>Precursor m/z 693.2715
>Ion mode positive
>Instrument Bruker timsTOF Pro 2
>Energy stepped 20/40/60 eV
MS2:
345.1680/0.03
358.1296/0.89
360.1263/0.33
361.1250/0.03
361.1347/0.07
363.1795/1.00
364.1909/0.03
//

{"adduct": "[2M+Na]+", "formula": "C17H22ClN3O2"}
